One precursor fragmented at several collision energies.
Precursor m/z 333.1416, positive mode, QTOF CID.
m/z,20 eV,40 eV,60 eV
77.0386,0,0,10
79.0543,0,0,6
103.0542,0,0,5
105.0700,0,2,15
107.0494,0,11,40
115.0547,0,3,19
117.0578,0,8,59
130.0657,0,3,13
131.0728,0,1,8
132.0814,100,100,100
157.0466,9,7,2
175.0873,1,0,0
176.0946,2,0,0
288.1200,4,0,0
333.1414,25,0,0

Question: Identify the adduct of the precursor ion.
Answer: [M+H]+
Question: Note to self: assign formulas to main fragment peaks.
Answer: 130.0657 C9H8N+, 117.0578 C8H7N+, 115.0547 C9H7+, 107.0494 C7H7O+, 105.0700 C8H9+, 77.0386 C6H5+
Question: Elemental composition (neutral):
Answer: C18H18F2N2O2
Question: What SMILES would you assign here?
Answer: O=C(CN1CCc2ccccc21)NCc1ccc(OC(F)F)cc1
Question: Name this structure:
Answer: N-{[4-(difluoromethoxy)phenyl]methyl}-2-(2,3-dihydro-1H-indol-1-yl)acetamide
